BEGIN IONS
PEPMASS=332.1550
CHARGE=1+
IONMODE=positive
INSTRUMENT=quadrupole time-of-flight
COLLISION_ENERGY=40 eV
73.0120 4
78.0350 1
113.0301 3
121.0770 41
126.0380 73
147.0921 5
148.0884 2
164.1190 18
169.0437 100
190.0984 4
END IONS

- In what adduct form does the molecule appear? [M+H]+
- Base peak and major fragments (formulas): 169.0437 C7H9N2OS+, 164.1190 C9H14N3+, 147.0921 C9H11N2+, 126.0380 C6H8NS+, 121.0770 C7H9N2+
- Annotation, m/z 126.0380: C6H8NS+
- Anyone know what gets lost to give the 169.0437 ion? C9H13N3
- Give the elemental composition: C16H21N5OS
- Hydrogen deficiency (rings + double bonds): 9
- Groups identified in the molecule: aniline nitrogen; urea; pyridine; piperazine; thiazole
- SMILES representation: Cc1cnc(CCNC(=O)N2CCN(c3ccccn3)CC2)s1
